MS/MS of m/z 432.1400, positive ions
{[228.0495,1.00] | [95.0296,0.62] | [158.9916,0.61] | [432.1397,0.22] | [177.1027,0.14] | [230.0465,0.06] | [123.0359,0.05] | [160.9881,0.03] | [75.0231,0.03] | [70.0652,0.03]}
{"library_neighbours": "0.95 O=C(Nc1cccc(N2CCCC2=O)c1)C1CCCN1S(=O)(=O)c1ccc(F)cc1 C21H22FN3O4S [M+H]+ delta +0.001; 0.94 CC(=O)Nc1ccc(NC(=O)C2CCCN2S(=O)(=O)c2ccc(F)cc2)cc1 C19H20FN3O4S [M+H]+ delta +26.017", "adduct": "[M+H]+", "candidate_formulas": "C14H22FN9O2S2 (+1.2 ppm), C16H25F3NO7P (+1.5 ppm), C21H22FN3O4S (+2.8 ppm), C20H25F3NO2PS (+7.3 ppm), C20H22ClN5O4 (-7.7 ppm); 208 CHNOPSFCl formulas within 10 ppm", "formula": "C21H22FN3O4S", "fragments": "228.0495 C10H11FNO2S+, 177.1027 C10H13N2O+, 158.9916 C6H4FO2S+, 95.0296 C6H4F+", "smiles": "O=C(Nc1ccc(N2CCCC2=O)cc1)C1CCCN1S(=O)(=O)c1ccc(F)cc1", "instrument": "Bruker timsTOF Pro 2", "collision_energy": "20/40/60 eV combined", "ccs": "207.3"}
